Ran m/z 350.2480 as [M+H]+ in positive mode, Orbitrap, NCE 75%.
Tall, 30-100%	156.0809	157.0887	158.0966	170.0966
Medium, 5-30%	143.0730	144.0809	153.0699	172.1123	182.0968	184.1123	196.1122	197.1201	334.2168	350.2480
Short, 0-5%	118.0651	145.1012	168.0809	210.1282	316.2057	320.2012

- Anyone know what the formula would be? C24H31NO
- Give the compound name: Abiraterone
- Suggested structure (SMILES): CC12CCC(O)CC1=CCC1C2CCC2(C)C(c3cccnc3)=CCC12
